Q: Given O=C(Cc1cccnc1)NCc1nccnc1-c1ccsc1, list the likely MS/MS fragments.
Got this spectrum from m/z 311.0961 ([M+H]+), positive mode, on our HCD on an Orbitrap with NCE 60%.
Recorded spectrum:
120.0439: 100% "C7H6NO+"; 175.0321: 70% "C9H7N2S+"; 92.0490: 31% "C6H6N+"; 152.0161: 10%; 131.0600: 7% "C8H7N2+"; 65.0382: 5%; 134.0056: 4%
